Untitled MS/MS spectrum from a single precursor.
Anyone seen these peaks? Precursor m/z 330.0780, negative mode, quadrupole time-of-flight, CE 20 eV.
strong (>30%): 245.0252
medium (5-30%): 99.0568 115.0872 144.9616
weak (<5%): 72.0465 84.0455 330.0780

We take [M-H]-, so the intact neutral weighs 330.0780 + 1.0073 = 331.0853 Da.
My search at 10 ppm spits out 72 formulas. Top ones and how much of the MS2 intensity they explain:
C13H19ClN3O3P +0.1 ppm, 100%
C14H19Cl2N3O2 -0.5 ppm, 100%
C9H18FN3O7S +1.0 ppm, 100%
C8H16F2N5O5P -1.3 ppm, 100%
C12H17N3O6S +4.4 ppm, 100%
Spectrum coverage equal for C14H19Cl2N3O2 and C12H17N3O6S. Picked C14H19Cl2N3O2, -0.5 ppm, RDBE 6.
Fragments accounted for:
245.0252 C10H11Cl2N2O-, loss of C4H7NO
144.9616 C6H3Cl2-, loss of C8H15N3O2
115.0872 C5H11N2O-, loss of C9H7Cl2NO
99.0568 C4H7N2O-, loss of C10H11Cl2NO
72.0465 C3H6NO-, loss of C11H12Cl2N2O
Substructures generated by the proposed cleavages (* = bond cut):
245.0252 *N(C)C(=O)NC(C)c1ccc(Cl)cc1Cl
144.9616 *c1ccc(Cl)cc1Cl
115.0872 *N(C)CCC(=O)NC
72.0465 *CC(=O)NC
So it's CNC(=O)CCN(C)C(=O)NC(C)c1ccc(Cl)cc1Cl, which fits C14H19Cl2N3O2.
